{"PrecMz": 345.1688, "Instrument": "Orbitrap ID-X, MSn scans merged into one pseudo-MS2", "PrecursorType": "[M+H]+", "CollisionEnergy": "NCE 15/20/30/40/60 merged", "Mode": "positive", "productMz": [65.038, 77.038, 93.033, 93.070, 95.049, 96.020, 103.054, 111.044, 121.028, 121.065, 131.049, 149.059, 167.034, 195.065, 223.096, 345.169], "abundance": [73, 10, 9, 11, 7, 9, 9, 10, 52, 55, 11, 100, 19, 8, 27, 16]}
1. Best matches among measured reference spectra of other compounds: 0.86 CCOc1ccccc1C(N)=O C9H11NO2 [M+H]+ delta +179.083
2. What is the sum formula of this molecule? C20H24O5
3. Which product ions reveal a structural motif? 77.038 = phenyl
4. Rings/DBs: 9
5. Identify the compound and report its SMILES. CCOc1cc(C(=O)c2ccccc2OCC)c(OCC)cc1OC
